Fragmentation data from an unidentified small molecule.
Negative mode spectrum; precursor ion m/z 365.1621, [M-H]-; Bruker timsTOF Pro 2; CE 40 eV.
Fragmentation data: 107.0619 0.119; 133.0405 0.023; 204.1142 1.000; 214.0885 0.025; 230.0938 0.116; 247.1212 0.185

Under [M-H]-, neutral M equals 365.1621 + 1.0073 = 366.1694 Da.
Exam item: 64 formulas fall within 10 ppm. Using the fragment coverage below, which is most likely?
C20H22N4O3 +0.5 ppm, 100%
C13H22N10OS -1.4 ppm, 100%
C10H20F2N10O3 +1.6 ppm, 100%
Coverage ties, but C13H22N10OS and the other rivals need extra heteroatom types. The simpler C20H22N4O3 is right (+0.5 ppm; RDBE 12).
Fragment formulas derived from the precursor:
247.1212 C12H15N4O2-, loss of C8H6O
230.0938 C12H12N3O2-, loss of C8H9NO
204.1142 C11H14N3O-, loss of C9H7NO2
107.0619 C6H7N2-, loss of C14H14N2O3
Fragment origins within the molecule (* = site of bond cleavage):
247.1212 *N1CCCC1C(=O)Nc1cccc(NC(N)=O)c1
204.1142 *Nc1cccc(NC(=O)C2CCCN2*)c1
107.0619 *Nc1cccc(N*)c1
The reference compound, NC(=O)Nc1cccc(NC(=O)C2CCCN2C(=O)Cc2ccccc2)c1, has the formula C20H22N4O3.
